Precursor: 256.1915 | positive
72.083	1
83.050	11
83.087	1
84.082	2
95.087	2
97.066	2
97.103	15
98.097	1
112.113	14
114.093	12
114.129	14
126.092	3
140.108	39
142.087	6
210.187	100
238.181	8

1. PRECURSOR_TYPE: [M+H]+
2. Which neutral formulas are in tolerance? C14H25NO3 (+3.1 ppm), C12H22FN5 (-6.7 ppm), C7H22FN7O2 (+9.1 ppm)
3. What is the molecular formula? C14H25NO3
4. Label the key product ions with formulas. 210.187 C13H24NO+, 140.108 C8H14NO+, 97.103 C7H13+
5. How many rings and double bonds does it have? 3
6. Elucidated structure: CC1CCC(C)N(C(=O)CC(C)(C)CC(=O)O)C1
7. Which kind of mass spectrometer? Bruker timsTOF Pro 2
8. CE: 40 eV
9. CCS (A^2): 157.5
